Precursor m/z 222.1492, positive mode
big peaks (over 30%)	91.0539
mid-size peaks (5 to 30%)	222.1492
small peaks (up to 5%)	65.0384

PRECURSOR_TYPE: [M+H]+. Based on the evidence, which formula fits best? C13H19NO2. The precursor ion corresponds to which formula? C13H20NO2+. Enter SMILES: O=C(N(O)Cc1ccccc1)C(C)(C)CC. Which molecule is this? RIPA-56. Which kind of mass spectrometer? Orbitrap ID-X. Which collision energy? merged NCE 20/30/60.
